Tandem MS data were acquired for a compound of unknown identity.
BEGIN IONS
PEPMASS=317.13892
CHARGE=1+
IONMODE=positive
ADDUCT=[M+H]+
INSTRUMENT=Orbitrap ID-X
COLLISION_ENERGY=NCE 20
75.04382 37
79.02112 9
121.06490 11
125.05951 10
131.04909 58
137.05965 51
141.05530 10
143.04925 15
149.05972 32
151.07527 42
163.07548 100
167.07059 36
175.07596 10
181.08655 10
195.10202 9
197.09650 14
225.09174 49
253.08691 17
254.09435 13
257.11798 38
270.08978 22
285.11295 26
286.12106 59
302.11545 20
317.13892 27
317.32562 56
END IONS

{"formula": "C18H20O5", "smiles": "COc1ccc(C=Cc2cc(OC)c(OC)c(OC)c2)cc1O", "name": "Combretastatin A4"}
